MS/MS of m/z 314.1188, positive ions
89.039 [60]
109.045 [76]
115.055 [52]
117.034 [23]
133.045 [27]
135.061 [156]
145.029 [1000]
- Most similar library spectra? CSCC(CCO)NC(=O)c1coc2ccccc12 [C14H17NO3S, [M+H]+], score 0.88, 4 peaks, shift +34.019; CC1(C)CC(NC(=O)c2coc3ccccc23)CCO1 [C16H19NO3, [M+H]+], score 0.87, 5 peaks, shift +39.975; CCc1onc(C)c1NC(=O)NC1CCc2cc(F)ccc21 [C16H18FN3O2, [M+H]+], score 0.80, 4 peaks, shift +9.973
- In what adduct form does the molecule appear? [M+H]+
- Which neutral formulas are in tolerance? C18H16FNO3 (+0.3 ppm), C11H24NO5PS (+0.8 ppm), C9H19N3O9 (-1.9 ppm), C11H13F2N7O2 (+5.3 ppm); 44 CHNOPSFCl formulas within 10 ppm
- Best-fit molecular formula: C18H16FNO3
- Annotate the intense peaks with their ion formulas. 135.061 C9H8F+; 109.045 C7H6F+; 89.039 C7H5+
- Predicted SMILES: O=C(NCC(CO)c1ccc(F)cc1)c1coc2ccccc12
- Instrument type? Bruker timsTOF Pro 2
- Energy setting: 40 eV
- Collision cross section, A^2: 171.3
